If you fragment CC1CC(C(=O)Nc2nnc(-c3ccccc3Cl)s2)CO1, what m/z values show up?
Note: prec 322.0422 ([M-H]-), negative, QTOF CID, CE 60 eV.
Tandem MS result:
81.0348 9
99.0452 12
109.0413 7
153.0675 100
